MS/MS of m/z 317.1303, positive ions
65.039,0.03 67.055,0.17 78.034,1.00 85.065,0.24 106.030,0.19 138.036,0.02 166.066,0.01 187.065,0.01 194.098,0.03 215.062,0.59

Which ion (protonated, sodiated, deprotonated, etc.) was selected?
[M+H]+
Formulas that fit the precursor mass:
C17H17FN2O3 (+2.2 ppm), C8H22FN6O2PS (-5.2 ppm), C12H17F5N2O2 (+6.3 ppm); 53 CHNOPSFCl formulas within 10 ppm
From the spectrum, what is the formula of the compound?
C17H17FN2O3
Looking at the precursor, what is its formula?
C17H18FN2O3+
Anyone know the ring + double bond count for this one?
10
Annotated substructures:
amide; benzene ring; pyridine; aryl fluoride
Structure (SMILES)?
C(=O)(Nc1cc(F)ccc1OCC1CCCO1)c1ccccn1
Instrument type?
Bruker timsTOF Pro 2
Collision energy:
40 eV
CCS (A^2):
168.1
